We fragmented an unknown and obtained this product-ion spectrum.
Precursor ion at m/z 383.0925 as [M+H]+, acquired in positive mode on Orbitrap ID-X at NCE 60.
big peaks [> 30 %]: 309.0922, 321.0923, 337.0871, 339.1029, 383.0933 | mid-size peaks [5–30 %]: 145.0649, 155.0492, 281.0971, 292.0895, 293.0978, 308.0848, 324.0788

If [M+H]+ is correct, the neutral compound is 383.0925 - 1.0073 = 382.0852 Da.
There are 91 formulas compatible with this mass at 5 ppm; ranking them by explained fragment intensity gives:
C17H20ClN2O4P +0.8 ppm, 100%
C13H19FN2O8S +1.6 ppm, 100%
C16H16ClFN4O4 +2.1 ppm, 100%
C24H14O5 +2.9 ppm, 100%
C12H17F2N4O6P -0.4 ppm, 98%
Tied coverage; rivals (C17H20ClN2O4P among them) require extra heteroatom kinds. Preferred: C24H14O5, +2.9 ppm, RDBE 18.
Which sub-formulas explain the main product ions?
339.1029 C23H15O3+, loss of carbon dioxide (CO2)
337.0871 C23H13O3+, loss of formic acid (or H2O + CO) (CH2O2)
321.0923 C23H13O2+, loss of CH2O3
309.0922 C22H13O2+, loss of C2H2O3
308.0848 C22H12O2+, loss of C2H3O3
155.0492 C11H7O+, loss of C13H8O4
145.0649 C10H9O+, loss of C14H6O4
Structure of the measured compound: Resorcinolnaphthalein, C24H14O5, C1(=O)OC2(c3ccc(O)cc3Oc3cc(O)ccc32)c2cccc3cccc1c23.
